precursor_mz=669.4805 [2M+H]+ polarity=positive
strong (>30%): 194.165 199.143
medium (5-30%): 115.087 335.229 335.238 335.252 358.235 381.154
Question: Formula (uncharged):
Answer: C18H30N4O2
Question: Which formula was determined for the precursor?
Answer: C36H61N8O4+
Question: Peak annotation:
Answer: 199.143 C10H19N2O2+; 194.165 C11H20N3+; 115.087 C5H11N2O+
Question: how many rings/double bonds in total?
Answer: 6
Question: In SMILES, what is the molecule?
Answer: CN(Cc1cc(C(C)(C)C)[nH]n1)C1CCN(C2CCOCC2)C1=O
Question: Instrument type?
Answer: Bruker timsTOF Pro 2
Question: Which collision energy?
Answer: 60 eV
Question: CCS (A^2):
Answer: 253.7
